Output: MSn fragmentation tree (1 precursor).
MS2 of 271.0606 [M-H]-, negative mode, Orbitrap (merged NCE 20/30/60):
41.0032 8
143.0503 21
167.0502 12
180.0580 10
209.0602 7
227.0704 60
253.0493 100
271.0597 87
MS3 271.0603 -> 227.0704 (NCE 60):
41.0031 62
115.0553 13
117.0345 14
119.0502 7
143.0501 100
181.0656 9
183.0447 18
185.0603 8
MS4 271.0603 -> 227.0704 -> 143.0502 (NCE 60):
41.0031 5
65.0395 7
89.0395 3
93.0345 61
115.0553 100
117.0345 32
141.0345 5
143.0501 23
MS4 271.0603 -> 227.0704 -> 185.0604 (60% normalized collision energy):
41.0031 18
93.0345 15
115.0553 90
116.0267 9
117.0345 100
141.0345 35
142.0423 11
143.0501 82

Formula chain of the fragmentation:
C15H11O5- -(CO2)-> C14H11O3- -(C2H2O)-> C12H9O2-
Formula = C15H12O5
Class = Benzene and substituted derivatives / Benzoic acids and derivatives
Smiles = O=C1OC(c2ccc(O)cc2)Cc2cc(O)cc(O)c21
Name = (3R)-6,8-dihydroxy-3-(4-hydroxyphenyl)-3,4-dihydroisochromen-1-one
